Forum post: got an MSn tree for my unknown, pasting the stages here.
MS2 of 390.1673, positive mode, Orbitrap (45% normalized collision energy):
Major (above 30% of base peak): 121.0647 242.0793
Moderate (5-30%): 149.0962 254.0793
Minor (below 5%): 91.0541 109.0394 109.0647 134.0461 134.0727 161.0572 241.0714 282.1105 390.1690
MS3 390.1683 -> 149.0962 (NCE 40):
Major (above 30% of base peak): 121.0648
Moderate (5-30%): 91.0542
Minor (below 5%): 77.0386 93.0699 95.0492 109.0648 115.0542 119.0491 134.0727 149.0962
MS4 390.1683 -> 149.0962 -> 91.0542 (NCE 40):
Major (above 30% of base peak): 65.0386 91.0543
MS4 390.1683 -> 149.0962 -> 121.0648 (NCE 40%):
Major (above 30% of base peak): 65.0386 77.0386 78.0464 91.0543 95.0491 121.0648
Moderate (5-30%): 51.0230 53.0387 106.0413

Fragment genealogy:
C20H20N7O2+ -(C10H7N7O)-> C10H13O+ -(C3H6O)-> C7H7+
C20H20N7O2+ -(C10H7N7O)-> C10H13O+ -(C2H4)-> C8H9O+
Which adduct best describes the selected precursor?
[M+H]+
Identify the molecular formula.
C20H19N7O2
Identify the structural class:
Organoheterocyclic compounds / Triazolopyrimidines
Inferred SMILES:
COc1ccc(CCCn2ncc3c2nc(N)n2nc(-c4ccco4)nc32)cc1
